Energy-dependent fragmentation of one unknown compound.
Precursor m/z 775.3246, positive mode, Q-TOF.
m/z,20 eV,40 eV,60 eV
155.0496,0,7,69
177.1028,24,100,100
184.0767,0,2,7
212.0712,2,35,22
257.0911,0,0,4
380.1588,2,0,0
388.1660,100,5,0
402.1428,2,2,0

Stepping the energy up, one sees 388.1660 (C23H22N3O3+) lose its lead to 177.1028 (C10H13N2O+).
Anyone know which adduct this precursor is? [2M+H]+
Key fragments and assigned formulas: 388.1660 C23H22N3O3+, 212.0712 C13H10NO2+, 177.1028 C10H13N2O+, 155.0496 C11H7O+
Which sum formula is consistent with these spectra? C23H21N3O3
Chemical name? 2-[(naphthalen-2-yl)formamido]-N-[3-(2-oxopyrrolidin-1-yl)phenyl]acetamide
Any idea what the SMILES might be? O=C(CNC(=O)c1ccc2ccccc2c1)Nc1cccc(N2CCCC2=O)c1
